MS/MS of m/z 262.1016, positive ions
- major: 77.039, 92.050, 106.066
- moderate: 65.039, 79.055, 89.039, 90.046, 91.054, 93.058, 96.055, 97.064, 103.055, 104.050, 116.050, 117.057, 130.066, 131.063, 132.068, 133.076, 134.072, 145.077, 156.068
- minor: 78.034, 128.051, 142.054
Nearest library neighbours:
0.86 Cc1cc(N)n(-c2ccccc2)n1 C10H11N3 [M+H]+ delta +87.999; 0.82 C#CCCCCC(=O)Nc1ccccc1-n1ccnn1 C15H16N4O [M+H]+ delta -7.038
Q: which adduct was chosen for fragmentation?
[M+H]+
What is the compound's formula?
C13H15N3OS
Assign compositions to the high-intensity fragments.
156.068 C10H8N2+, 145.077 C9H9N2+, 142.054 C9H6N2+, 96.055 C4H6N3+, 79.055 C6H7+, 77.039 C6H5+
Which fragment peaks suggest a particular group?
77.039 = phenyl
Candidate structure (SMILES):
CSCC(=O)Nc1cc(C)nn1-c1ccccc1
Instrument:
Bruker timsTOF Pro 2
Which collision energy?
60 eV
CCS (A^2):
158.0
